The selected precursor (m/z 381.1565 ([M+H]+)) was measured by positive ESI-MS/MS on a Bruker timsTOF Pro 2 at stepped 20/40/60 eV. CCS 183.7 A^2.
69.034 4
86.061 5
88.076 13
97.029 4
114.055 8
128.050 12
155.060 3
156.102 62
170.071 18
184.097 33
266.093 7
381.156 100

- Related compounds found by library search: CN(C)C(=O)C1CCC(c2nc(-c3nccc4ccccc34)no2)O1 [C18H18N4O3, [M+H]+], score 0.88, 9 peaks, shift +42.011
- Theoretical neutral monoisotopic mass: 380.1485
- Best-fit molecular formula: C20H20N4O4
- Major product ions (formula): 184.097 C9H14NO3+; 170.071 C10H8N3+; 156.102 C8H14NO2+; 128.050 C9H6N+; 88.076 C4H10NO+
- Elucidated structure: O=C(C1CCC(c2nc(-c3nccc4ccccc34)no2)O1)N1CCOCC1
- Annotated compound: rac-1-{5-[(2R,5S)-5-(morpholine-4-carbonyl)oxolan-2-yl]-1,2,4-oxadiazol-3-yl}isoquinoline
